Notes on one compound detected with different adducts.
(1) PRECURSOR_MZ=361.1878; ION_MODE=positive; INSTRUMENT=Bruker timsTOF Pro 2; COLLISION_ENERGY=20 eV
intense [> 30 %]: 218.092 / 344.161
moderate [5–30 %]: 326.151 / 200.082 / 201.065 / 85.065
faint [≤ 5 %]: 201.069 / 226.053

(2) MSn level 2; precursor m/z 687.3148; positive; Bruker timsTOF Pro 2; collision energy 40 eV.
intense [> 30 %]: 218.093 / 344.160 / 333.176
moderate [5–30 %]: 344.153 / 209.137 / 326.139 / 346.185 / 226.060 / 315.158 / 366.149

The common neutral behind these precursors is 343.1540 from 361.1878 as [M+NH4]+, 343.1538 from 687.3148 as [2M+H]+.
{"formula": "C18H21N3O4", "fragments": "from the [M+NH4]+ precursor, 344.161 C18H22N3O4+; 326.151 C18H20N3O3+; 218.092 C11H12N3O2+; 201.065 C11H9N2O2+; 200.082 C11H10N3O+", "smiles": "C1CCC(CC(=O)NCc2cccc(-n3ccc(C(=O)O)n3)c2)OC1"}
